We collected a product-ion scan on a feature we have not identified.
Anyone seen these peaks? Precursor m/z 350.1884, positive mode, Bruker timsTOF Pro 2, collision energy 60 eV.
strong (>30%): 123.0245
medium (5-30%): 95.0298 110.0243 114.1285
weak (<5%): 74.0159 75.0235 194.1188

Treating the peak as [M+H]+ leaves a neutral of 350.1884 - 1.0073 = 349.1811 Da.
Elemental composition C18H24FN3O3 (+2.7 ppm, RDBE 8), picked from 39 formulas within 10 ppm.
Breaking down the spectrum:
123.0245 C7H4FO+, loss of C11H21N3O2
114.1285 C7H16N+, loss of C11H9FN2O3
95.0298 C6H4F+, loss of C12H21N3O3
What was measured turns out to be CC1CCCN(C(=O)C(CC(N)=O)NC(=O)c2ccccc2F)CC1, i.e. C18H24FN3O3.
